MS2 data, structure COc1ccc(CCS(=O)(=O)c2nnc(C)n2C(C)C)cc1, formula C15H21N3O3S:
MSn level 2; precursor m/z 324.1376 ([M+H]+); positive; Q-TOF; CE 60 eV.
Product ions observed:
```
77.0390:0.75 [C6H5+]
79.0546:0.72 [C6H7+]
91.0548:0.34 [C7H7+]
92.0261:0.02
94.0418:0.03
97.0642:0.02
102.0466:0.03 [C8H6+]
103.0548:0.82 [C8H7+]
105.0703:1.00 [C8H9+]
119.0502:0.08 [C8H7O+]
120.0574:0.34
135.0810:0.45 [C9H11O+]
```
Ion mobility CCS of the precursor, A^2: 166.2
